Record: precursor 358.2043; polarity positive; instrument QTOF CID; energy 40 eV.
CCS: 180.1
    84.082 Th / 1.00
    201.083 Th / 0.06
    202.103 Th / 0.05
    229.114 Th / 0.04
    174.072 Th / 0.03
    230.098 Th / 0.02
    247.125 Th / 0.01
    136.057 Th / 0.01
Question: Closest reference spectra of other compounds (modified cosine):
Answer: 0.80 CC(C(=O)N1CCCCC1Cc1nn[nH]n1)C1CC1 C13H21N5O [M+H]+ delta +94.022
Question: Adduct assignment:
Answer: [M+H]+
Question: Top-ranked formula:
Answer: C19H24FN5O
Question: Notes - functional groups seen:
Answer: amide, secondary amine, benzene ring, piperidine, pyrrolidine, aryl fluoride
Question: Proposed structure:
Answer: CC1CCN(C(=O)c2cn(C3CCCNC3)nn2)C1c1cccc(F)c1
